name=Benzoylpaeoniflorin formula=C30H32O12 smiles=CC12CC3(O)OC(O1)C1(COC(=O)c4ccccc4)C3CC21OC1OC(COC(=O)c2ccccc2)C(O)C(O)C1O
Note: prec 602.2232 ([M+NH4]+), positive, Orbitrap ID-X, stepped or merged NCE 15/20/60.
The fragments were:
Intense (over 30%): 267.0865,249.0760,179.0706,105.0334
Moderate (5 to 30%): 319.1181,197.0811,95.0490,81.0333
